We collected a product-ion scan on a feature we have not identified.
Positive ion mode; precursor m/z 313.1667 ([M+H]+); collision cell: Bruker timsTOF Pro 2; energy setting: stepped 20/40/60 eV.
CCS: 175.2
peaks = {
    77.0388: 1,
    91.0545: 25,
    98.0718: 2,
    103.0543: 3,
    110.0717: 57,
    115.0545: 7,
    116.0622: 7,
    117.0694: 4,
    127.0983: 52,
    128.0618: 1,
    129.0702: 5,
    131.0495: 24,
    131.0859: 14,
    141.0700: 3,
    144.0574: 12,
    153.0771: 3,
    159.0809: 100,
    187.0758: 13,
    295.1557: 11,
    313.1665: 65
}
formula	C17H20N4O2
rdbe	10
smiles	CCc1oc2ccccc2c1CC(=O)NCCc1ncn(C)n1
name	2-(2-ethyl-1-benzofuran-3-yl)-N-[2-(1-methyl-1H-1,2,4-triazol-3-yl)ethyl]acetamide
